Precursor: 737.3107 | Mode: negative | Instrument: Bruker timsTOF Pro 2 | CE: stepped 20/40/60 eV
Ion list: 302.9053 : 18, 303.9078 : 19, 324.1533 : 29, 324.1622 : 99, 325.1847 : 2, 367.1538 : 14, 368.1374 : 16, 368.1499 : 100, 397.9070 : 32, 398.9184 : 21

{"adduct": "[2M-H]-", "formula": "C21H23NO5", "fragments": "368.1499 C21H22NO5-, 324.1622 C20H22NO3-", "smiles": "COc1cc(C2(C(=O)NCc3ccc(C(=O)O)c(OC)c3)CC2)ccc1C"}
